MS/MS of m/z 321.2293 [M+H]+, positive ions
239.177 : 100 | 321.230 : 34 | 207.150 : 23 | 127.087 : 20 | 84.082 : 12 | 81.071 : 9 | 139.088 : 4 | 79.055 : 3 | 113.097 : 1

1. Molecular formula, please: C17H28N4O2
2. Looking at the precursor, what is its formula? C17H29N4O2+
3. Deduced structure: COC1CCCCC1NC(=O)N1CCCC1Cn1ccnc1C
4. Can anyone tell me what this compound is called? N-[(1S,2S)-2-methoxycyclohexyl]-2-[(2-methyl-1H-imidazol-1-yl)methyl]pyrrolidine-1-carboxamide
5. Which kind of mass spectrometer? Bruker timsTOF Pro 2
6. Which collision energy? stepped 20/40/60 eV
7. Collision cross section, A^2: 177.1
